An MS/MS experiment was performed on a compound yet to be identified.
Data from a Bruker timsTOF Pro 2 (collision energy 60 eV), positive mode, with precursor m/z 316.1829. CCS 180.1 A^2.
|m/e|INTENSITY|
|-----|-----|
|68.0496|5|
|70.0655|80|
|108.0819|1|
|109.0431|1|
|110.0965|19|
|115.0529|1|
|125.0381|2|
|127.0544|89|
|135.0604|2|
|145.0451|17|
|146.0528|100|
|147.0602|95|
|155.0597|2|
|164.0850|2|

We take [M+H]+, so the intact neutral weighs 316.1829 - 1.0073 = 315.1756 Da.
Searched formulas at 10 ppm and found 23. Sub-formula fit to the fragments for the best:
C15H23F2N3O2 -0.7 ppm, 50%
C18H22FN3O +3.0 ppm, 98%
C11H19F2N9 +7.9 ppm, 73%
C18H22FN3O explains the most fragment signal, so it is taken as the formula (+3.0 ppm, 9 rings plus double bonds).
Interpretation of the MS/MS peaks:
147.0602 C10H8F+, loss of C8H15N3O
146.0528 C10H7F+, loss of C8H16N3O
127.0544 C10H7+, loss of C8H16FN3O
110.0965 C7H12N+, loss of C11H11FN2O
70.0655 C4H8N+, loss of C14H15FN2O
Each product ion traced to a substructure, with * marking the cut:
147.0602 *C1C2Cc3cc(F)ccc3C12
146.0528 *C1C2Cc3cc(F)ccc3C12
127.0544 *c1ccc2c(c1)CC1C(*)C21
110.0965 *CC1CCN1C1CC1
Spectrum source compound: O=C(NCC1CCN1C1CC1)NC1C2Cc3cc(F)ccc3C21, C18H22FN3O.
